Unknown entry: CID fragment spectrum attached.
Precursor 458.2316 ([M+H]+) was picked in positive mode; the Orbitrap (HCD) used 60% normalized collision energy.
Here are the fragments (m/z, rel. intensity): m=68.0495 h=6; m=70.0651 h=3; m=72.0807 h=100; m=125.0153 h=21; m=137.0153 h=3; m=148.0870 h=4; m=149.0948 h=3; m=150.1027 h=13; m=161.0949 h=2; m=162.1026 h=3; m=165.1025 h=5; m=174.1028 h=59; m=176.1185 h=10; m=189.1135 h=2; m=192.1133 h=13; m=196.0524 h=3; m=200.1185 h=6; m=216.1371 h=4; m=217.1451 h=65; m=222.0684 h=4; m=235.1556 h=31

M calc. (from [M+H]+): 458.2316 - 1.0073 = 457.2243 Da
64 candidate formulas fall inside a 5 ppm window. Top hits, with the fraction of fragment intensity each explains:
C23H32N5O3P +0.1 ppm, 100%
C24H32ClN5O2 -0.3 ppm, 100%
C19H29F2N7O4 -1.3 ppm, 100%
C19H33Cl2N9 +1.6 ppm, 100%
C19H33Cl2N9 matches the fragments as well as C24H32ClN5O2; still, the formula is C24H32ClN5O2 (-0.3 ppm, RDBE 11).
Candidate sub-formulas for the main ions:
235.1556 C12H19N4O+, loss of C12H14ClNO
217.1451 C12H17N4+, loss of C12H16ClNO2
192.1133 C10H14N3O+, loss of C14H19ClN2O
176.1185 C10H14N3+, loss of C14H19ClN2O2
174.1028 C10H12N3+, loss of C14H21ClN2O2
150.1027 C8H12N3+, loss of C16H21ClN2O2
125.0153 C7H6Cl+, loss of C17H27N5O2; chlorobenzyl
72.0807 C4H10N+, loss of C20H23ClN4O2
68.0495 C4H6N+, loss of C20H27ClN4O2
Matched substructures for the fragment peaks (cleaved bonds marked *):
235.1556 *N1CCN(c2ncnc3c2C(C)CC3O)CC1
217.1451 *C1CC(C)c2c1ncnc2N1CCN(*)CC1
125.0153 *C(*)c1ccc(Cl)cc1
72.0807 *CNC(C)C
Top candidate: Ipatasertib, C24H32ClN5O2, SMILES CC(C)NCC(C(=O)N1CCN(c2ncnc3c2C(C)CC3O)CC1)c1ccc(Cl)cc1
Stereoisomers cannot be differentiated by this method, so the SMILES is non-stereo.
